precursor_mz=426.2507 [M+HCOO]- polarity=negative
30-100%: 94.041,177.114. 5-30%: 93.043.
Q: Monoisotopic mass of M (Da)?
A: 381.2529
Q: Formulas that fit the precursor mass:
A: C18H36FNO6 (-0.4 ppm), C22H31N5O (-1.0 ppm), C19H32FN5O2 (-4.0 ppm), C14H32FN7O4 (+6.6 ppm); 24 CHNOPSFCl formulas within 10 ppm
Q: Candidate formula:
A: C22H31N5O
Q: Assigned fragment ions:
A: 177.114 C9H13N4-, 94.041 C4H4N3-
Q: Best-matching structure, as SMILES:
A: C1CN(C(=O)NC(CCC)CCc2ccccc2)CCC1Nc1cccnn1
Q: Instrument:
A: Bruker timsTOF Pro 2
Q: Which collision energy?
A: 60 eV
Q: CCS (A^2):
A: 210.1
